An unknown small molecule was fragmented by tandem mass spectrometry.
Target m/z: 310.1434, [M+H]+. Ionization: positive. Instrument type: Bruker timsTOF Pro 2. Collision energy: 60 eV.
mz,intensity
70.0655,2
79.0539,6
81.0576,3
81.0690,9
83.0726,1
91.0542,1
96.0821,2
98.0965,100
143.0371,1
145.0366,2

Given [M+H]+, one obtains M = 310.1434 - 1.0073 = 309.1361 Da.
33 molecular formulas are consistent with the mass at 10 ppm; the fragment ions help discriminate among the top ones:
C9H17F2N7O3 +0.1 ppm, 100%
C14H20ClN5O +1.6 ppm, 100%
C13H20N5O2P +2.1 ppm, 100%
C15H15N7O +7.5 ppm, 100%
C17H16FN5 -9.2 ppm, 100%
Coverage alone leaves C14H20ClN5O and C15H15N7O tied. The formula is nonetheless C14H20ClN5O (+1.6 ppm, RDBE 7).
So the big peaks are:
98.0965 C6H12N+, loss of C8H9ClN4O
81.0690 C6H9+, loss of C8H12ClN5O
81.0576 C5H7N+, loss of C9H14ClN4O
79.0539 C6H7+, loss of C8H14ClN5O
Portions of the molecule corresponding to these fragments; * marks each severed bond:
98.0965 *C1CCCCCN1
Final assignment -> 2-{5-[(4-chloro-3,5-dimethyl-1H-pyrazol-1-yl)methyl]-1,2,4-oxadiazol-3-yl}azepane, C14H20ClN5O, Cc1nn(Cc2nc(C3CCCCCN3)no2)c(C)c1Cl
